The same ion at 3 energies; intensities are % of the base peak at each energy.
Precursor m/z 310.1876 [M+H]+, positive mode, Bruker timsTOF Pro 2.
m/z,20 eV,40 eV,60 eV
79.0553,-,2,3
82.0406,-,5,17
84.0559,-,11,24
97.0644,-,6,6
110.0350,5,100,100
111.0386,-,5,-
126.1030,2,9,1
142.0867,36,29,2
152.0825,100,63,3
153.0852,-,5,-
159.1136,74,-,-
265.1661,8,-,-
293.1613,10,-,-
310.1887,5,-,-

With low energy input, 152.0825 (C7H10N3O+) is the prominent product ion; with high energy input, 110.0350 (C4H4N3O+) is.
- Suggest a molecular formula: C14H23N5O3
- Best-matching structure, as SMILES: C1COCCC1(CNC(=O)Nc1ccnn1CCC)C(N)=O
